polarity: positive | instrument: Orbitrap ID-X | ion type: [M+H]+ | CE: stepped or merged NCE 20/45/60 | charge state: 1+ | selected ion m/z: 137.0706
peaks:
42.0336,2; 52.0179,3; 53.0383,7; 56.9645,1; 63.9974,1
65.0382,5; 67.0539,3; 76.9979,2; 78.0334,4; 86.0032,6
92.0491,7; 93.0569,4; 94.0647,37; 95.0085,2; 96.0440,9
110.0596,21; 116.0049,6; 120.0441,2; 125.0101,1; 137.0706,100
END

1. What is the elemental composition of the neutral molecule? C7H8N2O
2. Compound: 6-Methylnicotinamide
3. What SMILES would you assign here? NC(=O)c1ccc(C)nc1
